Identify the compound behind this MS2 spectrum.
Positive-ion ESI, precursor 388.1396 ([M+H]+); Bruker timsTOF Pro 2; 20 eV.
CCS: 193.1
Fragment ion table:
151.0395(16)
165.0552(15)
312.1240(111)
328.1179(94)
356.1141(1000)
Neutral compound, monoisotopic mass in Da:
387.1318
State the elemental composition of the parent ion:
C20H22NO7+
Assign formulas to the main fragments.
356.1141 C19H18NO6+, 328.1179 C18H18NO5+, 312.1240 C18H18NO4+
Formula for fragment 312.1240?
C18H18NO4+
Which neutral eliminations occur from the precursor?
CH4O (methanol) to 356.1141
Which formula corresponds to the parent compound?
C20H21NO7
Calculate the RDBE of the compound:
11
List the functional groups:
ester; amide; methoxy; benzene ring
What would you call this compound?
methyl 2-{[(3,4-dihydro-2H-1,5-benzodioxepin-7-yl)carbamoyl]methoxy}-4-methoxybenzoate
Structure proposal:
COC(=O)c1ccc(OC)cc1OCC(=O)Nc1ccc2c(c1)OCCCO2
